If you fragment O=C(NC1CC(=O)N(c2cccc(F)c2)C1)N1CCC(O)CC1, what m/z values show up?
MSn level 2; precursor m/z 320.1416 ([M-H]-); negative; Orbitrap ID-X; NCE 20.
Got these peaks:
peak_mz|rel_int [%]|label
320.140|67|C16H19FN3O3-
278.130|2|C14H17FN3O2-
177.046|3|
176.051|100|
143.082|20|
41.998|11|CNO-
